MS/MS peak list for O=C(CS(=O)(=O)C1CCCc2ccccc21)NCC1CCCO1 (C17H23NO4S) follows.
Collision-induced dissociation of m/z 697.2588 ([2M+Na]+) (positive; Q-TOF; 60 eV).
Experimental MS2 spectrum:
124.0737: 16 C5H11NNaO+, 131.0857: 5 C10H11+, 166.0843: 100 C7H13NNaO2+
